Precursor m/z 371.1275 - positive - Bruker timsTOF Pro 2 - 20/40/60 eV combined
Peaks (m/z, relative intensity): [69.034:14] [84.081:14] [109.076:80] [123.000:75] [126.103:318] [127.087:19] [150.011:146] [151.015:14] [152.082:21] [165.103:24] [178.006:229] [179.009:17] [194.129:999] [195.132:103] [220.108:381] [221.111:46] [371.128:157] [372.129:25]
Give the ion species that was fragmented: [M+H]+
Enter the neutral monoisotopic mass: 370.1197
Candidate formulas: C10H21F3N2O9 (+0.8 ppm), C19H19ClN4O2 (+1.5 ppm), C19H18F4O3 (+2.7 ppm), C17H23O7P (+5.6 ppm), C13H23ClF4O5 (+8.7 ppm); 120 CHNOPSFCl formulas within 10 ppm
Deduce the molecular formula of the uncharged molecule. C19H19ClN4O2
What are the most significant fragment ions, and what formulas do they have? 220.108 C11H14N3O2+, 194.129 C10H16N3O+, 126.103 C6H12N3+
Which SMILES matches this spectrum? O=C(c1[nH]c2ccccc2c1Cl)N1CCCC(c2noc(C3CC3)n2)C1
